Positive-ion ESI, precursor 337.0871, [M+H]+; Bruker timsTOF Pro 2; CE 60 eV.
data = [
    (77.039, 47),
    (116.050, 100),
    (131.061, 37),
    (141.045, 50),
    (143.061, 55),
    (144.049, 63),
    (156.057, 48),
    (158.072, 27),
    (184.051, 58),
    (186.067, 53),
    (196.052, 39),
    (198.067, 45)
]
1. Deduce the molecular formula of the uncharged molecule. C16H12N6OS
2. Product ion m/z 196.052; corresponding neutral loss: C5H7N3S
3. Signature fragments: 77.039 = phenyl
4. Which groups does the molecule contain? thioether; benzene ring; pyrazole; pyrimidine
5. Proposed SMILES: O=c1[nH]c(CSc2ncccn2)nc2c1cnn2-c1ccccc1
